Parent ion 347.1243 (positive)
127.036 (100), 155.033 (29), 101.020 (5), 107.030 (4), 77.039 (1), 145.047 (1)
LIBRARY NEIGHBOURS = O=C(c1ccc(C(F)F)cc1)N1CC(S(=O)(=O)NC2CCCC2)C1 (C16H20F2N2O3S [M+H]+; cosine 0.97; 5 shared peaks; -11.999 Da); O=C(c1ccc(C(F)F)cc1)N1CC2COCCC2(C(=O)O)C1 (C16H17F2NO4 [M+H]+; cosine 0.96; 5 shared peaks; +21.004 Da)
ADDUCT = [M+H]+
FORMULA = C15H20F2N2O3S
FRAGMENTS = 127.036 C7H5F2+
SMILES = CC(C)NS(=O)(=O)C1CCN(C(=O)c2ccc(C(F)F)cc2)C1
NAME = 1-[4-(difluoromethyl)benzoyl]-N-(propan-2-yl)pyrrolidine-3-sulfonamide
INSTRUMENT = Bruker timsTOF Pro 2
COLLISION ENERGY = 60 eV
CCS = 179.4
